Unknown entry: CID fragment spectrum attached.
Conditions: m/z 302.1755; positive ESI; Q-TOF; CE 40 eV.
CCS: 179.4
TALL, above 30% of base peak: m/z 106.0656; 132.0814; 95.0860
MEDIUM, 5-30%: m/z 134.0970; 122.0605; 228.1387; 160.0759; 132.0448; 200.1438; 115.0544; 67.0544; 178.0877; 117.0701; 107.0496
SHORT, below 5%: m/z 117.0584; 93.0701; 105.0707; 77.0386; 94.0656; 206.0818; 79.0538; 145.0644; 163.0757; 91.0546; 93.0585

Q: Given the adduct [M+H]+, what is the neutral mass? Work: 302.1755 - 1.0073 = 301.1682 Da.
17 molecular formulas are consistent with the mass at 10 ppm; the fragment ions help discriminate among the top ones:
C18H23NO3 +1.4 ppm, 100%
C12H24N5O2P +4.9 ppm, 93%
C11H20FN7O2 +6.5 ppm, 93%
With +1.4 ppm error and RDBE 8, C18H23NO3 fits the fragments better than the alternatives.
Main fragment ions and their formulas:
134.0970 C9H12N+, loss of C9H12O3
132.0814 C9H10N+, loss of C9H14O3
122.0605 C7H8NO+, loss of C11H16O2
106.0656 C7H8N+, loss of C11H16O3
95.0860 C7H11+, loss of C11H13NO3
Structural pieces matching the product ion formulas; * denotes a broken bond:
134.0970 *Nc1ccc(CC(*)C)cc1
132.0814 *Nc1ccc(CC(*)C)cc1
122.0605 *C(=O)Nc1ccc(*)cc1
106.0656 *Cc1ccc(N*)cc1
The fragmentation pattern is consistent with CC(Cc1ccc(NC(=O)C2CCC=CCC2)cc1)C(=O)O, formula C18H23NO3.
